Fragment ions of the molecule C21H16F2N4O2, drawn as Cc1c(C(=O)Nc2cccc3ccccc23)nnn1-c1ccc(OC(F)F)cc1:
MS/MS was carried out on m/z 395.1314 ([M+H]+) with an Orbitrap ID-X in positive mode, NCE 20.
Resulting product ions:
w (≤ 5 %): 97.0758 / 142.0650 / 144.0806 / 158.0410 / 209.0834 / 271.1231. m (5–30 %): 170.0599 / 198.0722 / 208.0758 / 224.0518 / 270.0685 / 339.1300 / 367.1243 / 395.1308. s (> 30 %): 184.0567.
